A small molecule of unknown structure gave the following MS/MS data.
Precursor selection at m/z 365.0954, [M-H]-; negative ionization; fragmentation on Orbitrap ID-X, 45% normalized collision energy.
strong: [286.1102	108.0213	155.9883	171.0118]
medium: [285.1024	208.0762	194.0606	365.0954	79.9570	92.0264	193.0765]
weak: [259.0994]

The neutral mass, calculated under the [M-H]- assumption, is 365.0954 + 1.0073 = 366.1027 Da.
Considering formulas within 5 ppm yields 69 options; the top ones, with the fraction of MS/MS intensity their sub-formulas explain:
C12H22N4O5S2 -1.3 ppm, 89%
C10H16F2N8O3S -2.0 ppm, 100%
C12H19F5N2O3S -2.7 ppm, 100%
C20H15FN2O4 +3.0 ppm, 82%
C20H18N2O3S -3.1 ppm, 100%
Tied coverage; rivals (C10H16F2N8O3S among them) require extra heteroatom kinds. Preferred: C20H18N2O3S, -3.1 ppm, RDBE 13.
The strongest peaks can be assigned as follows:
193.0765 C13H9N2-, loss of C7H8O3S
171.0118 C7H7O3S-, loss of C13H10N2
155.9883 C6H4O3S-, loss of C14H13N2
92.0264 C6H4O-, loss of C14H13N2O2S
79.9570 O3S-, loss of C20H17N2
Product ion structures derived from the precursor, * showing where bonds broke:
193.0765 *Nc1ccccc1C=Cc1ccncc1
171.0118 *S(=O)(=O)c1ccc(OC)cc1
155.9883 *Oc1ccc(S(*)(=O)=O)cc1
92.0264 *Oc1ccc(*)cc1
The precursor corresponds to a C20H18N2O3S species with structure COc1ccc(S(=O)(=O)Nc2ccccc2C=Cc2ccncc2)cc1.
